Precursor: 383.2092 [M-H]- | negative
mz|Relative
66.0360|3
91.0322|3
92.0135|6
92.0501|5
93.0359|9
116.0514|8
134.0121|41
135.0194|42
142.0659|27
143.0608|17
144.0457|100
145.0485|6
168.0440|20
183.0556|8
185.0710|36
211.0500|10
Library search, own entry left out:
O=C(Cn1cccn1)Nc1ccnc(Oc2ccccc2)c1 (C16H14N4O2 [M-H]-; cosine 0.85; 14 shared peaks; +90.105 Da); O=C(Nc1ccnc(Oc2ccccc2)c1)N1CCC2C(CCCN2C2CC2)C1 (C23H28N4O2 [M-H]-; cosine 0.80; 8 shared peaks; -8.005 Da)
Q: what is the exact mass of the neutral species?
384.2161
What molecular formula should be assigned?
C21H28N4O3
Q: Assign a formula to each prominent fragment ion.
185.0710 C11H9N2O-; 168.0440 C11H6NO-; 142.0659 C10H8N-; 135.0194 C6H3N2O2-; 134.0121 C6H2N2O2-
Structure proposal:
CCC1CN(C(=O)Nc2ccnc(Oc3ccccc3)c2)CCN1CC(C)O
Instrument:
Bruker timsTOF Pro 2
Which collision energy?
60 eV
Collision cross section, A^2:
206.5
